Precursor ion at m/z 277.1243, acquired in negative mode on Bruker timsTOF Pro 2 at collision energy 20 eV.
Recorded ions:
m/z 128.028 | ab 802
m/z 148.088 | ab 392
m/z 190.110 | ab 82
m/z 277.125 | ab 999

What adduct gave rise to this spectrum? [M-H]-. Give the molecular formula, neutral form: C12H18N6S. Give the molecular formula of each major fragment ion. 148.088 C8H10N3-, 128.028 C4H6N3S-. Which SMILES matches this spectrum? CCc1nsc(N2CCCCC2c2n[nH]c(C)n2)n1.
